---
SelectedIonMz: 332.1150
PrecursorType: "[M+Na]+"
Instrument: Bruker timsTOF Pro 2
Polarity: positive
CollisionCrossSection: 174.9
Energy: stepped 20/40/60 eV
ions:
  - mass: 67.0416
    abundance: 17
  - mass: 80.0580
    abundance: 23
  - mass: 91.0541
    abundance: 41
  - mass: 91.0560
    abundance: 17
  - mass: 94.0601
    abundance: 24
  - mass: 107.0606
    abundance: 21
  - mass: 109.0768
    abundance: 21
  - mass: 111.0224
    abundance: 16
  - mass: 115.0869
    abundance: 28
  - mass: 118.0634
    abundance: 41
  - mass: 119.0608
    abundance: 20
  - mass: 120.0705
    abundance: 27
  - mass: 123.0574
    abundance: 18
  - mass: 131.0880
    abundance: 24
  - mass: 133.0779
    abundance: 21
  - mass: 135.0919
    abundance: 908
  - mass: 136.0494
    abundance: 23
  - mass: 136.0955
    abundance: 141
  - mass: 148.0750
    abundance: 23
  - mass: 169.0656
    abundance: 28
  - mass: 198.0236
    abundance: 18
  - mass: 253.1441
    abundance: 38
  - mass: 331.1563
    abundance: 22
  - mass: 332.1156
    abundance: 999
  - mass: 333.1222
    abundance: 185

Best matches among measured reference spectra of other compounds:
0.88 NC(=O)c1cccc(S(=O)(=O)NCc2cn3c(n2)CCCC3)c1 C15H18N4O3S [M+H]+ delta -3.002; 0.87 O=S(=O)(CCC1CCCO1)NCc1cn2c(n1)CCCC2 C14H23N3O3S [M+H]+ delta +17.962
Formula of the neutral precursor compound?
C13H19N5O2S
Any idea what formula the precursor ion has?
C13H19N5NaO2S+
2D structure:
Cc1nc(S(=O)(=O)NCc2cn3c(n2)CCCC3)cn1C
